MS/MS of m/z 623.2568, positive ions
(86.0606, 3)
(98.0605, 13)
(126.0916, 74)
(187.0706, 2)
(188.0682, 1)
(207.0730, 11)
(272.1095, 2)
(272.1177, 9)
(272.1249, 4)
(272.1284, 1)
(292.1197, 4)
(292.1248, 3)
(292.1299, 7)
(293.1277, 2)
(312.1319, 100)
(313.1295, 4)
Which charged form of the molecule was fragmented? [2M+H]+. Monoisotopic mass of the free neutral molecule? 311.1245. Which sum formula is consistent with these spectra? C15H16F3N3O. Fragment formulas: 312.1319 C15H17F3N3O+; 207.0730 C11H9F2N2+; 126.0916 C7H12NO+; 98.0605 C5H8NO+; 86.0606 C4H8NO+. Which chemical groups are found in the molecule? lactam; aniline nitrogen; nitrile; benzene ring; trifluoromethyl. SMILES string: N#Cc1ccc(C(F)(F)F)c(NCCCN2CCCC2=O)c1. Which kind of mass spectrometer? Bruker timsTOF Pro 2. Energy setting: 20/40/60 eV combined. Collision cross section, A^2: 225.2.
